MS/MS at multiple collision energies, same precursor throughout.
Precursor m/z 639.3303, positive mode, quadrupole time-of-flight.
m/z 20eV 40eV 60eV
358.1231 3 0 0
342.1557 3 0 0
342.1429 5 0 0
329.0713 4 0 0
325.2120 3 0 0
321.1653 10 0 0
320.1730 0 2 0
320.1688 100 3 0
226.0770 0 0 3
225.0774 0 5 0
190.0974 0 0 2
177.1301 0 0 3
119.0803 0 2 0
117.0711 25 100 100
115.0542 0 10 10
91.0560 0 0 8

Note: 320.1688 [C18H26NO2S+] is the top peak at low CE, replaced by 117.0711 [C9H9+] once the energy is high.
Q: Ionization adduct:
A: [2M+H]+
Q: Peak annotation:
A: 320.1688 C18H26NO2S+, 117.0711 C9H9+, 115.0542 C9H7+
Q: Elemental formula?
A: C18H25NO2S
Q: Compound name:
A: N-cyclohexyl-2-(3-phenylprop-2-ene-1-sulfinyl)propanamide
Q: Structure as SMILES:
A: CC(C(=O)NC1CCCCC1)S(=O)CC=Cc1ccccc1
